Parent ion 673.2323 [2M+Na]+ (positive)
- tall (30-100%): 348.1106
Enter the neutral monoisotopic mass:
325.1209
Suggest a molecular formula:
C13H19N5O3S
Which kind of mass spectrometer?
Bruker timsTOF Pro 2
Which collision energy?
stepped 20/40/60 eV
Collision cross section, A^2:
253.7
